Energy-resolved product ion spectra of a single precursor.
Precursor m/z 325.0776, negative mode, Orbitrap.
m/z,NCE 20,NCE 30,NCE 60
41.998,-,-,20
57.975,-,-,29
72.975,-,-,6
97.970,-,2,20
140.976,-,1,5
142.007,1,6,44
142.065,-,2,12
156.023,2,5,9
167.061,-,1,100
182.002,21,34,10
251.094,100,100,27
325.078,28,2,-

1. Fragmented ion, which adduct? [M-H]-
2. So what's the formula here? C16H14N4O2S
3. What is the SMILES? n1[nH]c(SCC(=O)Nc2ccc3ccccc3c2)nc(=O)c1C
